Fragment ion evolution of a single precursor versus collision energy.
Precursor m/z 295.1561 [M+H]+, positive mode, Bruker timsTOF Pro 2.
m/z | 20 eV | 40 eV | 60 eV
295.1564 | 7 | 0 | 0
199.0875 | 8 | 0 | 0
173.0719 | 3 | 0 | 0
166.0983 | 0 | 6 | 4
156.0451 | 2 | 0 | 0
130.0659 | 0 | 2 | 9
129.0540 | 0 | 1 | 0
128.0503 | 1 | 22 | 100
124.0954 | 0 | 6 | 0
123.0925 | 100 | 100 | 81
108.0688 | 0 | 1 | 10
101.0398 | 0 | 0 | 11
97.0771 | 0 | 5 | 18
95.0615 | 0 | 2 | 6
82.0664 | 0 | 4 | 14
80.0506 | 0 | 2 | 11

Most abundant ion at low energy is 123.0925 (C7H11N2+); at high energy it is 128.0503 (C9H6N+).
FRAGMENTS	128.0503 C9H6N+; 123.0925 C7H11N2+; 108.0688 C6H8N2+; 97.0771 C5H9N2+; 80.0506 C5H6N+
FORMULA	C17H18N4O
SMILES	Cc1c(C(C)NC(=O)c2ccc3ccccc3n2)cnn1C
